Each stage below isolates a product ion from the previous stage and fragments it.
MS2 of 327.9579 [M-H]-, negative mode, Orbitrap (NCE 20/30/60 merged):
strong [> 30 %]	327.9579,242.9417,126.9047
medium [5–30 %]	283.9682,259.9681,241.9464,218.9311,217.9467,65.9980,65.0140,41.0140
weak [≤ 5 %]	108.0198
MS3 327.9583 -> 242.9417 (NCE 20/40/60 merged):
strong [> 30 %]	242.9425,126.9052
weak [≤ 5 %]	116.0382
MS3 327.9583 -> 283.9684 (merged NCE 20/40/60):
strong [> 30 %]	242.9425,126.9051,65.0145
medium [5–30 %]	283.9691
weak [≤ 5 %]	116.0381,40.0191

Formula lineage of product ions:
C10H7IN3O2- -(CO2)-> C9H7IN3-
Q: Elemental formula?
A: C10H8IN3O2
Q: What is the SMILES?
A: Nc1nc(Oc2ccc(I)cc2)cc(=O)[nH]1
Q: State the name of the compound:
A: 2-amino-6-(4-iodophenoxy)-4-pyrimidinol
